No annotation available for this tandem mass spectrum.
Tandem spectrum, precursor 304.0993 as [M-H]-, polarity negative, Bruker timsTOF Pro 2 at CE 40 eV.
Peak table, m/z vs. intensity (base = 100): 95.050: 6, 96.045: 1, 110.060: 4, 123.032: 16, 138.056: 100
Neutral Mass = 305.1063
Precursor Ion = C16H15FNO4-
Fragments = 138.056 C7H8NO2-; 123.032 C6H5NO2-; 95.050 C6H7O-
Formula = C16H16FNO4
Rdbe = 9
Groups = carboxylic acid; amide; benzene ring; furan; aryl fluoride
Smiles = c1(F)ccc(C(CNC(=O)c2ccoc2CC)C(=O)O)cc1
